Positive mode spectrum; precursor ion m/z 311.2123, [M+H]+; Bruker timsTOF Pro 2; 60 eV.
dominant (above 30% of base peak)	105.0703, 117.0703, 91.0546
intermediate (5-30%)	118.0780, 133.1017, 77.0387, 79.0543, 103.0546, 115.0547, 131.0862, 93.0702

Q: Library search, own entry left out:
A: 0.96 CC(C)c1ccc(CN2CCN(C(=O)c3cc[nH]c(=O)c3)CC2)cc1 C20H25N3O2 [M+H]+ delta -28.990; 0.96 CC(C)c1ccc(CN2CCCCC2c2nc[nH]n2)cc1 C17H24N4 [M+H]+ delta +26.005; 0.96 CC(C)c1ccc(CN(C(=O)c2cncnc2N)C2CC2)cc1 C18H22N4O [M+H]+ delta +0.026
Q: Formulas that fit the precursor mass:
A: C12H28ClFN6 (+0.7 ppm), C20H26N2O (+1.6 ppm), C17H27FN2O2 (-2.0 ppm), C10H27FN8S (-4.3 ppm), C16H32ClFO2 (-7.9 ppm); 17 CHNOPSFCl formulas within 10 ppm
Q: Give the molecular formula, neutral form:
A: C20H26N2O
Q: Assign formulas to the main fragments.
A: 117.0703 C9H9+; 105.0703 C8H9+; 91.0546 C7H7+
Q: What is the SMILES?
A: CC(C)c1ccc(CN(C)C(=O)NCCc2ccccc2)cc1
